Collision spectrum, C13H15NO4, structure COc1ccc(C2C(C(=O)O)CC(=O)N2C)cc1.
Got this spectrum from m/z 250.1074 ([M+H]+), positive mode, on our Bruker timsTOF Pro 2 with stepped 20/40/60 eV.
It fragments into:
91.0554 (Intensität 43)
115.0548 (Intensität 34)
145.0656 (Intensität 38)
147.0814 (Intensität 100)
204.1026 (Intensität 42)
206.1186 (Intensität 69)
232.0975 (Intensität 63)
250.1081 (Intensität 37)
